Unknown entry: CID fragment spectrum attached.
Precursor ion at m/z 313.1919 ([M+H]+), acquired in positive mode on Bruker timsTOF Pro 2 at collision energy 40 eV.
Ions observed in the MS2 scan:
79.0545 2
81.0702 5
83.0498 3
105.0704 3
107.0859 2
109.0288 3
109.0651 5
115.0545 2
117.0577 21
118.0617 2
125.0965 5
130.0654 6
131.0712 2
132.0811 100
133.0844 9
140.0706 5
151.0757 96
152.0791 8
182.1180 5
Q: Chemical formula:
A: C19H24N2O2
Q: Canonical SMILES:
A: Cc1oc(C(C)C)cc1C(=O)N(C)C1CCCc2cccnc21
